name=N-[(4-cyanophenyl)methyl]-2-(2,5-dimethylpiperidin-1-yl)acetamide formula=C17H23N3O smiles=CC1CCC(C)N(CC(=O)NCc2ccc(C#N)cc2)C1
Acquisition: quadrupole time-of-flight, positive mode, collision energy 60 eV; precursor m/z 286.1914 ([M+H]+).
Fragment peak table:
Peak m/z = 70.0658; 72.0817; 82.0651; 83.0862; 84.0817; 89.0392; 97.1026; 98.0972; 116.0503; 124.1127; 126.1283
abundance = 3; 2; 3; 15; 5; 17; 5; 23; 54; 2; 100
CCS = 177.8
